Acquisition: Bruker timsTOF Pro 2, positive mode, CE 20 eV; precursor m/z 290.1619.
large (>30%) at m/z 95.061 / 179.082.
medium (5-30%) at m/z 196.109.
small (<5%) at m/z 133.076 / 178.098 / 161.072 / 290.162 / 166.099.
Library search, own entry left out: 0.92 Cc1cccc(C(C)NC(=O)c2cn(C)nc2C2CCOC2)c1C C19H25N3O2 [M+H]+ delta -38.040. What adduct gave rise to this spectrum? [M+H]+. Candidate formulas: C11H20FN5O3 (-1.4 ppm), C14H19N5O2 (+2.6 ppm), C9H17F2N9 (-9.9 ppm); 13 CHNOPSFCl formulas within 10 ppm. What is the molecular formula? C14H19N5O2. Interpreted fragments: 196.109 C9H14N3O2+; 179.082 C9H11N2O2+; 178.098 C9H12N3O+; 133.076 C8H9N2+; 95.061 C5H7N2+. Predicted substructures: amide, pyrazole. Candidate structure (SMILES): CC(NC(=O)c1c[nH]nc1C1CCOCC1)c1cn[nH]c1.
